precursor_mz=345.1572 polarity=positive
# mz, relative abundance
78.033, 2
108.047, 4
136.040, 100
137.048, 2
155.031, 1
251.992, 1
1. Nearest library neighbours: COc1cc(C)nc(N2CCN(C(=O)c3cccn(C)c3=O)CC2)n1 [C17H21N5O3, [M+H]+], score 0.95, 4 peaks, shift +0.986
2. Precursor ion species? [M+H]+
3. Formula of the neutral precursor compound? C17H20N4O4
4. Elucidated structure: CC1CN(C(=O)Cn2ccccc2=O)CC(c2nc(C3CC3)no2)O1
5. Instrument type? Bruker timsTOF Pro 2
6. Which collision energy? 20 eV
7. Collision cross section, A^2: 169.9
